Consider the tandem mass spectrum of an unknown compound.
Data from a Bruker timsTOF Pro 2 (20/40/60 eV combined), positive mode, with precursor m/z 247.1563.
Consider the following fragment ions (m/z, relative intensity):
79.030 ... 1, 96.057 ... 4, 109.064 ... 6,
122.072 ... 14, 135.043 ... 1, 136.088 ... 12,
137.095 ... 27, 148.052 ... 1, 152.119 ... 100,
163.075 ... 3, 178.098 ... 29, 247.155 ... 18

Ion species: [M+H]+
What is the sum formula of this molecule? C13H18N4O
Output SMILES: CC#CCNC(=O)Nc1ccc(C(C)(C)C)nn1
